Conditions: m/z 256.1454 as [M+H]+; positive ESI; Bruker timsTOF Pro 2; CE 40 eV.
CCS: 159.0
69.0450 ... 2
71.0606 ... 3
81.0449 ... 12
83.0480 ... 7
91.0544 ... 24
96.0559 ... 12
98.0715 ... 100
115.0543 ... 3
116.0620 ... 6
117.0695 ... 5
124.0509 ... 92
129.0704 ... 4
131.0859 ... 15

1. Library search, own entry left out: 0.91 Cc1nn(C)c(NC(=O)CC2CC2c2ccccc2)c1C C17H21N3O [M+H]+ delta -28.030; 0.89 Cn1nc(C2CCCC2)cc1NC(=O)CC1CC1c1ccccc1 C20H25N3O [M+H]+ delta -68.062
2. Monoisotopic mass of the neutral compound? 255.1372
3. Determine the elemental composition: C15H17N3O
4. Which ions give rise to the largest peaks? 124.0509 C5H6N3O+; 98.0715 C4H8N3+; 91.0544 C7H7+
5. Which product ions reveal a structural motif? 91.0544 = benzyl/tropylium
6. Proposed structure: C(=O)(CC1CC1c1ccccc1)Nc1ccnn1C
